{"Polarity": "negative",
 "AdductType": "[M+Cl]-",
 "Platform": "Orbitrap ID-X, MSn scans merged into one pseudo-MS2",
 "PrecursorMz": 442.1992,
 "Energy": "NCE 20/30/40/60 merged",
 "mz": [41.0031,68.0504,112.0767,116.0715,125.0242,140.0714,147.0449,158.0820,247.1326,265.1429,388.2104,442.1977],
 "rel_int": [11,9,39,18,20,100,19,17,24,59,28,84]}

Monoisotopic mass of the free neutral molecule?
407.2308
Formula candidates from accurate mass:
C16H34N5O5P (+0.1 ppm), C17H34ClN5O4 (-0.3 ppm), C22H33NO6 (-2.4 ppm), C20H33ClF3N3 (-4.2 ppm); 22 CHNOPSFCl formulas within 5 ppm
Molecular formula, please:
C22H33NO6
Product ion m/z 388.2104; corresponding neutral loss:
ClH3O
What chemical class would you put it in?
Organoheterocyclic compounds / Naphthofurans
Natural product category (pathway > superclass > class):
Terpenoids / Sesquiterpenoids
Compound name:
Berkedrimane B
Proposed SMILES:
CC(=O)NC(C(=O)OC1CCC(C)(C)C2CC=C3C(=O)OCC3(O)C12C)C(C)C
What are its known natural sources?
Penicillium solitum
